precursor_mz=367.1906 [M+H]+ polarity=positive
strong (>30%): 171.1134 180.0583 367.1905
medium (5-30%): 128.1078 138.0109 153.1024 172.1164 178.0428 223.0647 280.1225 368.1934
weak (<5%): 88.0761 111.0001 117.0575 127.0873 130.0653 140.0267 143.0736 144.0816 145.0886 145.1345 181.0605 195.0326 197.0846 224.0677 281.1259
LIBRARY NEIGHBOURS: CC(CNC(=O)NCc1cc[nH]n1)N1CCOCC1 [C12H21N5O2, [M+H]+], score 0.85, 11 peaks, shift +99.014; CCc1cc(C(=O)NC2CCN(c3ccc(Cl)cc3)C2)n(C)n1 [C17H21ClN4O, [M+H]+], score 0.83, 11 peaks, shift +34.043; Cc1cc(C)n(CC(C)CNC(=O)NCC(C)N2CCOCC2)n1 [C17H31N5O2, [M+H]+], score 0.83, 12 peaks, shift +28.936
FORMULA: C18H27ClN4O2
RDBE: 7
SMILES: CC(CNC(=O)NC1CCN(c2ccc(Cl)cc2)C1)N1CCOCC1
NAME: 3-[1-(4-chlorophenyl)pyrrolidin-3-yl]-1-[2-(morpholin-4-yl)propyl]urea
INSTRUMENT: Bruker timsTOF Pro 2
COLLISION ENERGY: stepped 20/40/60 eV
CCS: 190.5
